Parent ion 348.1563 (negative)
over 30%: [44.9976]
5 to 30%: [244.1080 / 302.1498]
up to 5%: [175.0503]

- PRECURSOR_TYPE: [M+HCOO]-
- Elemental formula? C16H21N3O3
- For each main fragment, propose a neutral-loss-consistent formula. 302.1498 C16H20N3O3-; 244.1080 C13H14N3O2-
- Write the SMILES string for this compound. CCC(O)c1nc2ccccc2n1CC(=O)N1CCOCC1
- Instrument: Orbitrap ID-X
- Energy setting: NCE 15%
